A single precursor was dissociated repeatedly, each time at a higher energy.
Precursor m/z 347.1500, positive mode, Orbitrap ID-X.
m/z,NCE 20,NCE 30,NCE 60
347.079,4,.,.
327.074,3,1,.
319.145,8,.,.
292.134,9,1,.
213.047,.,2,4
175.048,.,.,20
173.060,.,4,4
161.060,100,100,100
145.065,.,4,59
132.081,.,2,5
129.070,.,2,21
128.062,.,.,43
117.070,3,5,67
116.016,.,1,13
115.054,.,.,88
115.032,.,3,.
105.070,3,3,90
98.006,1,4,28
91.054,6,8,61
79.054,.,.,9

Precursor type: [M+H]+. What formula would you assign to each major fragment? 161.060 C10H9O2+, 145.065 C10H9O+, 129.070 C10H9+, 128.062 C10H8+, 117.070 C9H9+, 115.054 C9H7+, 105.070 C8H9+, 91.054 C7H7+. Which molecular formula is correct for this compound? C20H18N4O2. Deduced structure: Cc1ccc2c(Cn3nnnc3CCc3ccccc3)cc(=O)oc2c1.
